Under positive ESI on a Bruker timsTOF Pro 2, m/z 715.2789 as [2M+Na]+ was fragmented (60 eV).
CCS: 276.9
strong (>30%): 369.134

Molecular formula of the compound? C17H19FN4O3
Interpreted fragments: 369.134 C17H19FN4NaO3+
